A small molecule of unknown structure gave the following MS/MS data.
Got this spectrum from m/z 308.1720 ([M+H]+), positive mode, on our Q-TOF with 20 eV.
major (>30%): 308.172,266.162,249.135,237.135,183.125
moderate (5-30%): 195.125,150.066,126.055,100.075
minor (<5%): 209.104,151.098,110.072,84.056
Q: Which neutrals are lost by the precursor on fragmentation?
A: C2H2O (ketene) to 266.162
Q: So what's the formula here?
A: C14H21N5O3
Q: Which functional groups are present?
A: amide, methoxy, pyrrolidine
Q: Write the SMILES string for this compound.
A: COC1CC(c2nc(C)n[nH]2)N(C(=O)C2CN(C(C)=O)C2)C1
